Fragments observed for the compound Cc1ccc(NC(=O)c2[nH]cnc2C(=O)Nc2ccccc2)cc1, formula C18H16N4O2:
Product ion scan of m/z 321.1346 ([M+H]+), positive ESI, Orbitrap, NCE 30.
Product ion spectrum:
strong (>30%): 214.061 [C11H8N3O2+] 228.077 [C12H10N3O2+] 303.124 [C18H15N4O+]
weak (<5%): 170.071 [C10H8N3+] 184.087 [C11H10N3+] 210.066 [C12H8N3O+] 321.134 [C18H17N4O2+]
